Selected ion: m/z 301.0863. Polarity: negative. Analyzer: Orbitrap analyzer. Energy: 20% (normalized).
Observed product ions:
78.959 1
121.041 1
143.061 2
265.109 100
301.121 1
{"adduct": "[M+Cl]-", "candidate_formulas": "C15H14N4O (+0.5 ppm), C11H19FO6 (+1.2 ppm), C12H23FOS2 (-2.0 ppm); 8 CHNOPSFCl formulas within 5 ppm", "formula": "C15H14N4O", "groups": "amide; benzene ring; pyridine; imidazole", "smiles": "CC(NC(=O)c1cccnc1)c1nc2ccccc2[nH]1", "name": "N-[1-(1H-benzimidazol-2-yl)ethyl]pyridine-3-carboxamide"}
